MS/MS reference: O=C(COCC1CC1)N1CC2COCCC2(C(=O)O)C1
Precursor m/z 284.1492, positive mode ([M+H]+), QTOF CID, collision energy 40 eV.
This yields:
#mz,rel_int,ion
82.0652,6,C5H8N+
94.0656,3,C6H8N+
96.0809,6,C6H10N+
97.0649,10,C6H9O+
108.0811,4,C7H10N+
126.0919,100,C7H12NO+
138.0919,7,C8H12NO+
141.0555,3,C7H9O3+
154.0869,3,C8H12NO2+
172.0977,15,C8H14NO3+
184.0978,26,C9H14NO3+
230.1031,7,C10H16NO5+
